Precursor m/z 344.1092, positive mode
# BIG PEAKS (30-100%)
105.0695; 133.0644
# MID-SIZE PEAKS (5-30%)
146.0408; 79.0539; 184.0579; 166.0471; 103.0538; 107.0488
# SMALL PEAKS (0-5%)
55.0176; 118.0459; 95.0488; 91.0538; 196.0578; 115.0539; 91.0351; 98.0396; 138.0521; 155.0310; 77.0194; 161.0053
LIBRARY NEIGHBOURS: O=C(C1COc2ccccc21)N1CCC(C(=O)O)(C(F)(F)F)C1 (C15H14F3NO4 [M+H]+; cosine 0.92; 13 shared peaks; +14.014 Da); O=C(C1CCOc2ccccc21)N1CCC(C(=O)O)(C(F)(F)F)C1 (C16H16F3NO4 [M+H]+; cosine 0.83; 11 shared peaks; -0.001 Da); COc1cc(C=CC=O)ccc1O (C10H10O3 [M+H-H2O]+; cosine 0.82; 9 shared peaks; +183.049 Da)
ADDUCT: [M+H]+
FORMULA: C16H16F3NO4
FRAGMENTS: 146.0408 C6H6F2NO+, 133.0644 C9H9O+, 105.0695 C8H9+
DIAGNOSTIC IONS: 91.0538 = benzyl/tropylium
SMILES: O=C(C1COc2ccccc2C1)N1CCC(C(=O)O)(C(F)(F)F)C1
INSTRUMENT: Orbitrap ID-X
COLLISION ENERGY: NCE 60%
